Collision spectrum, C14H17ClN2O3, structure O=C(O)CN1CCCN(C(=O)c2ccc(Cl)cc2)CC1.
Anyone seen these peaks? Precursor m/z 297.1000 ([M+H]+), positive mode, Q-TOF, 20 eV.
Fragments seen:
strong (>30%): 138.995 [C7H4ClO+] 196.053 [C10H11ClNO+] 297.100 [C14H18ClN2O3+]
medium (5-30%): 113.108 [C6H13N2+] 208.054 [C11H11ClNO+] 251.095 [C13H16ClN2O+] 254.058 [C12H13ClNO3+]
weak (<5%): 116.071 [C5H10NO2+] 157.098 [C7H13N2O2+]
